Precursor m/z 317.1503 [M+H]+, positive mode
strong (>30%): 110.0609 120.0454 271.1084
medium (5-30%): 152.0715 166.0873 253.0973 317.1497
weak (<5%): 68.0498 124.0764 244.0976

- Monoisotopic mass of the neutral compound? 316.1423
- Candidate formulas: C9H22ClFN6O3 (+1.4 ppm), C17H20N2O4 (+2.3 ppm), C18H21FN2S (+6.6 ppm); 47 CHNOPSFCl formulas within 10 ppm
- Give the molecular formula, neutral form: C17H20N2O4
- Formula, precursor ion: C17H21N2O4+
- What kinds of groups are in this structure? ester; amide; benzene ring
- Predicted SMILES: CCOC(=O)c1ccccc1NC(=O)CCc1c(C)noc1C
- Instrument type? Bruker timsTOF Pro 2
- Collision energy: 20 eV
- Collision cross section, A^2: 179.3
